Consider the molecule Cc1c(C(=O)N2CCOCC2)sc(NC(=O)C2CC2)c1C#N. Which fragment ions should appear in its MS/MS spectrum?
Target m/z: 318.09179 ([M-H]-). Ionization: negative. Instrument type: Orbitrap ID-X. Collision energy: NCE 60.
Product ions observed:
-----
m_z:41.99803, rel:12
m_z:65.01397, rel:81
m_z:81.97518, rel:23
m_z:89.01409, rel:14
m_z:105.04533, rel:11
m_z:107.99096, rel:17
m_z:133.99412, rel:27
m_z:135.00194, rel:93
m_z:136.00969, rel:65
m_z:161.98904, rel:31
m_z:162.99692, rel:25
m_z:164.00473, rel:20
m_z:186.06692, rel:15
m_z:192.03610, rel:12
m_z:203.02826, rel:48
m_z:204.03603, rel:14
m_z:216.07774, rel:52
m_z:222.04672, rel:30
m_z:249.05794, rel:100
m_z:318.09256, rel:38
-----
